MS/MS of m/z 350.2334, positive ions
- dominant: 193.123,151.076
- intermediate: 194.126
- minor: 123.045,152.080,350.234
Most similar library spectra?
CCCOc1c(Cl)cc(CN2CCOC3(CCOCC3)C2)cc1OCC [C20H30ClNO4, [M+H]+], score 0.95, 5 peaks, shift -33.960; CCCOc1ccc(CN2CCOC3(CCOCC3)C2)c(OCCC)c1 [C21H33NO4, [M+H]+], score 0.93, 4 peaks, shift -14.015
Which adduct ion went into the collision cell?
[M+H]+
Candidate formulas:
C13H31N7O2S (+0.4 ppm), C21H27N5 (-1.5 ppm), C20H31NO4 (+2.3 ppm), C18H28FN5O (-4.8 ppm), C15H29F2N5O2 (-8.0 ppm); 17 CHNOPSFCl formulas within 10 ppm
Neutral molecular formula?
C20H31NO4
Best-matching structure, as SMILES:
CCCOc1ccc(CN2CCOC3(CCOCC3)C2)cc1OCC
Which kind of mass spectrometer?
Bruker timsTOF Pro 2
Collision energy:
20 eV
Collision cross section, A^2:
193.6
